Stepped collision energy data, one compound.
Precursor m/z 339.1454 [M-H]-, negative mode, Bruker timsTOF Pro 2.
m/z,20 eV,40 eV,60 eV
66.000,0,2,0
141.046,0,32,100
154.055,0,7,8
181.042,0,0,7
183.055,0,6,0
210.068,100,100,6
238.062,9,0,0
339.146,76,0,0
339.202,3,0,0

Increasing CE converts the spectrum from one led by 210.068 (C12H8N3O-) to one led by 141.046 (C9H5N2-).
Question: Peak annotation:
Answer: 210.068 C12H8N3O-; 141.046 C9H5N2-
Question: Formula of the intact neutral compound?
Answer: C18H20N4O3
Question: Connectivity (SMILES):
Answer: O=C1c2cnn(-c3ccccc3)c2CN1CC(=O)N1CC(COC)C1
